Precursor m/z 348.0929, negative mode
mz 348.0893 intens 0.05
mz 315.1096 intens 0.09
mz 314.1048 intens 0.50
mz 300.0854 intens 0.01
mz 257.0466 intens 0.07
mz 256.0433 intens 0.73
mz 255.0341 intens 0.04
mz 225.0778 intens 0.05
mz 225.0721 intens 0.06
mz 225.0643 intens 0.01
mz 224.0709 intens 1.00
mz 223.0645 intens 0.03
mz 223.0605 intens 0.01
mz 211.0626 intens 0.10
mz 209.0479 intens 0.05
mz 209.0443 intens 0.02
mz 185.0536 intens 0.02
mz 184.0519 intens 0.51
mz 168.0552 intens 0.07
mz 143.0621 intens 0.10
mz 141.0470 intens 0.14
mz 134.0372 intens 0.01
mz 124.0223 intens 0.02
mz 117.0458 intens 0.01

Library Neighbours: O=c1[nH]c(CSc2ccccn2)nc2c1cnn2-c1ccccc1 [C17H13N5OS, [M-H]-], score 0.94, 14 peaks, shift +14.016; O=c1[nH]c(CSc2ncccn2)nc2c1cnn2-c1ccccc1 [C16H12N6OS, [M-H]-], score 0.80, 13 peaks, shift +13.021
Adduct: [M-H]-
Neutral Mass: 349.0997
Candidate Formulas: C18H15N5OS (+1.3 ppm), C20H16ClN3O (+5.7 ppm), C18H12FN5O2 (+7.7 ppm), C11H22Cl2FN3O4 (+8.7 ppm); 83 CHNOPSFCl formulas within 10 ppm
Formula: C18H15N5OS
Fragments: 256.0433 C12H8N4OS-, 255.0341 C12H7N4OS-, 224.0709 C12H8N4O-, 211.0626 C11H7N4O-, 209.0479 C11H5N4O-
Smiles: Cc1ccc(SCc2nc3c(cnn3-c3ccccc3)c(=O)[nH]2)nc1
Name: 6-{[(5-methylpyridin-2-yl)sulfanyl]methyl}-1-phenyl-1H,4H,5H-pyrazolo[3,4-d]pyrimidin-4-one
Instrument: Bruker timsTOF Pro 2
Collision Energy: 40 eV
Ccs: 185.2
